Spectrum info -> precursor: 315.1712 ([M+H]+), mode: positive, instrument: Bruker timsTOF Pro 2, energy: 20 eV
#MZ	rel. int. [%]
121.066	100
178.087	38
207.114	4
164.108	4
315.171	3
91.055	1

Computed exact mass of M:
314.1630
Assigned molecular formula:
C18H22N2O3
Fragment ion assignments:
207.114 C11H15N2O2+; 178.087 C10H12NO2+; 121.066 C8H9O+
Class-specific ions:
121.066 = methoxybenzyl
Structure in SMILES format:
c1cc(OC)ccc1CNC(=O)N(C)Cc1cccc(OC)c1
